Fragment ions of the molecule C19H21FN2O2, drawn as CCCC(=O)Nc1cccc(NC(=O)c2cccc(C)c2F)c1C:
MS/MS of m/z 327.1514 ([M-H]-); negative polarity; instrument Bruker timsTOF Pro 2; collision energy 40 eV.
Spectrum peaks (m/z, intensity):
> 30 % | 89.0398 [C7H5-]; 109.0463 [C7H6F-]; 147.0569 [C8H7N2O-]; 217.0992 [C12H13N2O2-]
≤ 5 % | 174.0926 [C11H12NO-]; 199.0875 [C12H11N2O-]; 237.1032 [C15H13N2O-]
CCS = 186.2
